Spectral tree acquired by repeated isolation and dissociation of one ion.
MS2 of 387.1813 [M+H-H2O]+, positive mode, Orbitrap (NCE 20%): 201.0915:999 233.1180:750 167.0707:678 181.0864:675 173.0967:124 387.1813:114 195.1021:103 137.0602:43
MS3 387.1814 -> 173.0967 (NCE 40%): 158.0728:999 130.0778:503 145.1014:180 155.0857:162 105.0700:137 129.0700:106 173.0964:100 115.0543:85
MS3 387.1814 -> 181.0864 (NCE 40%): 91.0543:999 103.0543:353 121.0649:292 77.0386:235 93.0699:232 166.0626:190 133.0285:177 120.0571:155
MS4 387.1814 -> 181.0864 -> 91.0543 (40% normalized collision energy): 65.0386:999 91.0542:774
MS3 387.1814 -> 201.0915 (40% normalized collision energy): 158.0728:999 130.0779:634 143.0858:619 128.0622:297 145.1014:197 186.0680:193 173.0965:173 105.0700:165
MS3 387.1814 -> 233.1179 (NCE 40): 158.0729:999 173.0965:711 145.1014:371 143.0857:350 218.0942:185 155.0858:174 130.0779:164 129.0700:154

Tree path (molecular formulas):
C22H27O6+ -(C10H14O5)-> C12H13O+
C22H27O6+ -(C12H14O3)-> C10H13O3+ -(C3H6O3)-> C7H7+
C22H27O6+ -(C9H14O4)-> C13H13O2+
C22H27O6+ -(C8H10O3)-> C14H17O3+
formula: C22H28O7
np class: Shikimates and Phenylpropanoids / Lignans / Furanoid lignans
name: Fragransin B2
smiles: COc1cc(C2OC(c3cc(OC)c(O)c(OC)c3)C(C)C2C)cc(OC)c1O
reported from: Licaria aurea
